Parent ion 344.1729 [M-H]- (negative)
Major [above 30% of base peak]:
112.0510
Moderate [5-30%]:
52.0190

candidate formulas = C17H23N5O3 (+0.3 ppm), C15H25F2N5S (+0.9 ppm), C12H23F4N5O2 (+4.0 ppm), C16H27NO7 (+4.1 ppm), C14H29F2NO4S (+4.8 ppm); 19 CHNOPSFCl formulas within 5 ppm
formula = C17H23N5O3
fragments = 112.0510 C4H6N3O-, 52.0190 C3H2N-
smiles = CCOc1ccccc1NC(=O)N1CCC(n2cc(COC)nn2)C1
instrument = Orbitrap ID-X
collision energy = merged NCE 20/30/60
